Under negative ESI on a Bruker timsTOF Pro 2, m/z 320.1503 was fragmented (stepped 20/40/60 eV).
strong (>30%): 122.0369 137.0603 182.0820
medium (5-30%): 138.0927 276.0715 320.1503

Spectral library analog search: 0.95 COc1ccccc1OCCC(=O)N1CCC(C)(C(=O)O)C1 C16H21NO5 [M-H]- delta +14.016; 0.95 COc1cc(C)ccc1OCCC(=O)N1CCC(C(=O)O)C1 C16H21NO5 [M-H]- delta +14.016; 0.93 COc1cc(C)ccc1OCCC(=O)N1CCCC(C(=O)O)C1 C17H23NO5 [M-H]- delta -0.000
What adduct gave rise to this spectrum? [M-H]-
State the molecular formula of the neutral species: C17H23NO5
In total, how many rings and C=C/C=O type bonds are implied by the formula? 7
What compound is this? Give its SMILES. C(COc1ccc(C)cc1OC)C(=O)N1CCC(C)(C(=O)O)C1
